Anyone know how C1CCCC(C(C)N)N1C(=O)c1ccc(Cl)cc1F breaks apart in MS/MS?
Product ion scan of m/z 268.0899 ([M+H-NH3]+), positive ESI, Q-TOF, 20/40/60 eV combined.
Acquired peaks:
strong (30-100%): 268.0892 156.9858
medium (5-30%): 128.9903 108.9833
weak (0-5%): 267.0785
